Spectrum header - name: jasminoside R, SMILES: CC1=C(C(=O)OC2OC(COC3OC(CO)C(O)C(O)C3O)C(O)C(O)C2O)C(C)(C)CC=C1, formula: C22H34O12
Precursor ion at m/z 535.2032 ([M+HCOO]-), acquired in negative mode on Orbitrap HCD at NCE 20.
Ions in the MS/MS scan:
dominant, 30-100%: 165.092 323.097. intermediate, 5-30%: 89.024 119.035 125.024 179.056 221.066 489.195. minor, 0-5%: 101.024 113.024 143.035 161.045.
